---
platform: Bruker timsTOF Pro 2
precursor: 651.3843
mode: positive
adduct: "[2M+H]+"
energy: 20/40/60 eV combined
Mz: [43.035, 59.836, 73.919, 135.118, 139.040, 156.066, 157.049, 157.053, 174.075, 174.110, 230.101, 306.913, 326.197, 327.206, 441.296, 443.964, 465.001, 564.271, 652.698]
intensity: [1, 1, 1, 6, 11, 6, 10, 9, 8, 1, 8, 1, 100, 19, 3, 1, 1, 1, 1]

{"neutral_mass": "325.1889", "formula": "C17H27NO5", "groups": "amide, alcohol", "smiles": "O=C(NC1CCOC2(CCCCC2)C1)C1=CC(O)C(O)C(O)C1"}
